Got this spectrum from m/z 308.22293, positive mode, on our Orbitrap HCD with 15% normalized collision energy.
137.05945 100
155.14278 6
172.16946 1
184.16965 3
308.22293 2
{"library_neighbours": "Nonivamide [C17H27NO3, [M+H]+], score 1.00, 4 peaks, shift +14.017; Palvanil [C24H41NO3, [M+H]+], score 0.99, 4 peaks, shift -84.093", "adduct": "[M+H]+", "formula": "C18H29NO3", "precursor_ion": "C18H30NO3+", "class": "Phenols", "name": "n-vanillyldecanamide", "smiles": "c1c(CNC(=O)CCCCCCCCC)ccc(O)c1OC", "reported_from": "Capsicum annuum"}
